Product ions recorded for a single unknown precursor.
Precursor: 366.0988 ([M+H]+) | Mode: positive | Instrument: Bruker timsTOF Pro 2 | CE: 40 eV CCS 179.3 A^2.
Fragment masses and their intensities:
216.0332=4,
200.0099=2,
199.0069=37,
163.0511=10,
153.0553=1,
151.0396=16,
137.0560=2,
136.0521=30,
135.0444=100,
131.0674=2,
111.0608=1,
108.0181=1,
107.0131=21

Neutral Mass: 365.0909
Formula: C15H18F3NO4S
Rdbe: 6
Smiles: O=S(=O)(NC1CCC(C(F)(F)F)CC1)c1ccc2c(c1)OCCO2
